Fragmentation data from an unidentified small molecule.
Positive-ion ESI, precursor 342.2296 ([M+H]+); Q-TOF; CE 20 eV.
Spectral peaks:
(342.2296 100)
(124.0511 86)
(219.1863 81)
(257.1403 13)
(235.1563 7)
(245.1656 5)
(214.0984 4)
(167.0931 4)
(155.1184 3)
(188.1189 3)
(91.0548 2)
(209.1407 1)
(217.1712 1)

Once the [M+H]+ adduct is accounted for, M = 342.2296 - 1.0073 = 341.2223 Da.
Candidates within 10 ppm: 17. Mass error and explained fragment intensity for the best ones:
C16H28FN5O2 -1.1 ppm, 88%
C11H29ClFN9 +1.4 ppm, 92%
C19H27N5O +2.2 ppm, 100%
In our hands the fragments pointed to C19H27N5O: +2.2 ppm, RDBE 9.
Candidate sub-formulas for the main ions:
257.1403 C14H17N4O+, loss of C5H11N
245.1656 C15H21N2O+, loss of C4H7N3
235.1563 C12H19N4O+, loss of C7H9N
219.1863 C14H23N2+, loss of C5H5N3O
214.0984 C12H12N3O+, loss of C7H16N2
188.1189 C11H14N3+, loss of C8H14N2O
167.0931 C7H11N4O+, loss of C12H17N
155.1184 C8H15N2O+, loss of C11H13N3
124.0511 C5H6N3O+, loss of C14H22N2
Structure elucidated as CCCC1CN(C(=O)c2cnn(C)c2N)CCN1Cc1ccccc1; its formula is C19H27N5O.
